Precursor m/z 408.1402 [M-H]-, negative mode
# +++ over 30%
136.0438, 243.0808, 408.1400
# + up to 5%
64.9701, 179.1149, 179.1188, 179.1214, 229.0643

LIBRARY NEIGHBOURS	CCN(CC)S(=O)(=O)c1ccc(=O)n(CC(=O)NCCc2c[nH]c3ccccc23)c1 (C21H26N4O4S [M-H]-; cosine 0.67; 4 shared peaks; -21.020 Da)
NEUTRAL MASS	409.1472
FORMULA	C19H24FN3O4S
FRAGMENTS	243.0808 C10H15N2O3S-; 136.0438 C4H10NO2S-
SMILES	CCN(CC)S(=O)(=O)c1ccc(=O)n(CC(=O)NCCc2ccc(F)cc2)c1
NAME	2-[5-(diethylsulfamoyl)-2-oxo-1,2-dihydropyridin-1-yl]-N-[2-(4-fluorophenyl)ethyl]acetamide
INSTRUMENT	Bruker timsTOF Pro 2
COLLISION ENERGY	20 eV
CCS	192.0
